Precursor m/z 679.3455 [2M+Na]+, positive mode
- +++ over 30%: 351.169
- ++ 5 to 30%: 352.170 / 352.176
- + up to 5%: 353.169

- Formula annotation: C19H24N2O3
- Which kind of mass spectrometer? Bruker timsTOF Pro 2
- Energy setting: 40 eV
- Collision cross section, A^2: 271.4
